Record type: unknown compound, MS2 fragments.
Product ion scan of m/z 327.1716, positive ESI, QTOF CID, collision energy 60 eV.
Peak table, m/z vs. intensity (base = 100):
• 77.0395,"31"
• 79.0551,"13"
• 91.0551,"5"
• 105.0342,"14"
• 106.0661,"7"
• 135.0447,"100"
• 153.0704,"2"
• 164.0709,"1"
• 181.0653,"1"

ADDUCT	[M+H]+
FORMULA	C19H22N2O3
SMILES	C(=O)(C(C)C(N)c1ccccc1)N(C)Cc1ccc2c(c1)OCO2
